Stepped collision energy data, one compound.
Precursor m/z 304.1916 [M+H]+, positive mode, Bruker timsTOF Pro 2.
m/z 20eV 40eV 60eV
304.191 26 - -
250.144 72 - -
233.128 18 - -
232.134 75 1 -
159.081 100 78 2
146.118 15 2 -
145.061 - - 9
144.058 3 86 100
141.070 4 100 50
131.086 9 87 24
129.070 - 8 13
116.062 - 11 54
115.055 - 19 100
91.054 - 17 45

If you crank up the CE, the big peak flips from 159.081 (C11H11O+) to 115.055 (C9H7+).
Which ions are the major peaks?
250.144 C14H20NO3+; 232.134 C14H18NO2+; 159.081 C11H11O+; 146.118 C7H16NO2+; 144.058 C10H8O+; 141.070 C11H9+; 131.086 C10H11+; 129.070 C10H9+
Chemical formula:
C18H25NO3
Write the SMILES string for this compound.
c1cc(C)cc(C2CC2C(=O)NCC(O)COCC2CC2)c1
